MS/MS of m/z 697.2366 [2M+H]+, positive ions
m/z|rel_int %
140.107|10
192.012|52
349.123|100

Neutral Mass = 348.1144
Formula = C17H20N2O4S
Fragments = 192.012 C9H6NO2S+; 140.107 C8H14NO+
Name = 3-[1-(3-oxo-3,4-dihydro-2H-1,4-benzothiazine-6-carbonyl)piperidin-2-yl]propanoic acid
Smiles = C1(=O)CSc2ccc(C(=O)N3CCCCC3CCC(=O)O)cc2N1
Instrument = Bruker timsTOF Pro 2
Collision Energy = stepped 20/40/60 eV
Ccs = 249.3
